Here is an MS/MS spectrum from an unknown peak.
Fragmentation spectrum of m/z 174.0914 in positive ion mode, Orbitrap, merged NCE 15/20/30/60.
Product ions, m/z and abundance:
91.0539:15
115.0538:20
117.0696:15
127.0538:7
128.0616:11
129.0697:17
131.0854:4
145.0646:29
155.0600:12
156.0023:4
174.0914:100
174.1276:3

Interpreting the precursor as [M+H-H2O]+ gives M = 174.0914 + 17.0033, i.e. 191.0947 Da.
Got 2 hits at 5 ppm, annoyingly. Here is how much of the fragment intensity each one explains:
C11H13NO2 +0.3 ppm, 88%
Note: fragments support C11H13NO2 best. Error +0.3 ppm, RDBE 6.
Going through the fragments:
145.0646 C10H9O+, loss of CH3N
129.0697 C10H9+, loss of CH3NO
117.0696 C9H9+, loss of C2H3NO
115.0538 C9H7+, loss of C2H5NO
91.0539 C7H7+, loss of C4H5NO; benzyl/tropylium
Cleavage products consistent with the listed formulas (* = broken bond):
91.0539 *C(*)c1ccccc1
Record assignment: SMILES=C(=O)(O)C1CNCC1c1ccccc1; formula=C11H13NO2
Similar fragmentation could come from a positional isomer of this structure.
